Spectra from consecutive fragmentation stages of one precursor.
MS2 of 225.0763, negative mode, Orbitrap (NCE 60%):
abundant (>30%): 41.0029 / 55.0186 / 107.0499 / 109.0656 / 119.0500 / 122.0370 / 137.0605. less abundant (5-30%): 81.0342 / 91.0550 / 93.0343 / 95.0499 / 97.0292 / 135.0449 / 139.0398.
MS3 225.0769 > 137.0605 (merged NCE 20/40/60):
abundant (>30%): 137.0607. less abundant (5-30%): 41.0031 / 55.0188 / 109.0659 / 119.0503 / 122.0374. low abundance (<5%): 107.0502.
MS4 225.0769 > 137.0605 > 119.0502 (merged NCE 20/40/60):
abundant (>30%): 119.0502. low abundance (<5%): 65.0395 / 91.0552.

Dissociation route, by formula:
C11H13O5- -(C3H4O3)-> C8H9O2- -(H2O)-> C8H7O-
{"adduct": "[M-H]-", "formula": "C11H14O5", "class": "Pyrans / Pyranones and derivatives", "smiles": "Cc1c(O)c2c(oc1=O)C(C)(O)C(C)OC2"}
